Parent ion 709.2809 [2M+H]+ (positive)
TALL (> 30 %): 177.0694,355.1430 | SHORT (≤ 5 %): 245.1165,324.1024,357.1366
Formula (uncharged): C15H22N4O4S
Main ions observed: 355.1430 C15H23N4O4S+; 177.0694 C6H13N2O2S+
Output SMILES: c1cc(NC(=O)CN2CCN(S(C)(=O)=O)CC2)cc(C(=O)NC)c1
Instrument: Bruker timsTOF Pro 2
Which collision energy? 20/40/60 eV combined
CCS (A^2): 253.8
